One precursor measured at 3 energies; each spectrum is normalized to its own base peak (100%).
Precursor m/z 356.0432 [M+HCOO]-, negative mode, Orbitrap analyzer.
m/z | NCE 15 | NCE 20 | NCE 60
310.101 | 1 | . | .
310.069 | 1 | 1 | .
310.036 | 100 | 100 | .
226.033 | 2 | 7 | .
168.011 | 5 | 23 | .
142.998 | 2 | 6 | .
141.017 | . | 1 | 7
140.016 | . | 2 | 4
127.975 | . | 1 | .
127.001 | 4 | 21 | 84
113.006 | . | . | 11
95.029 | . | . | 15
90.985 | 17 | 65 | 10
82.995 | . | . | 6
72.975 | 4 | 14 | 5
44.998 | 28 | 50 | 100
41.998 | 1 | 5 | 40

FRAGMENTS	41.998 CNO-
FORMULA	C14H14FNO2S2
SMILES	O=C(CSc1ccc(F)cc1)NCC(O)c1ccsc1
